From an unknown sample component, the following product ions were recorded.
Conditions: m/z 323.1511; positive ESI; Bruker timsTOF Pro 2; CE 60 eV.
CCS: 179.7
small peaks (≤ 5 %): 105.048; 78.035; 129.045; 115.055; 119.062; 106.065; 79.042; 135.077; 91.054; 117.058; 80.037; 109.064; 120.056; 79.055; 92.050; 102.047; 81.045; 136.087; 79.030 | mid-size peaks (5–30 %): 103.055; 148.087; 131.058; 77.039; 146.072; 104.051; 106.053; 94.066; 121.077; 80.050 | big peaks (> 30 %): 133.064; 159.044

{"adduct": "[M+H]+", "formula": "C18H18N4O2", "name": "6-[1-(3-methyl-1-benzofuran-2-carbonyl)pyrrolidin-2-yl]pyridazin-3-amine", "smiles": "Cc1c(C(=O)N2CCCC2c2ccc(N)nn2)oc2ccccc12"}
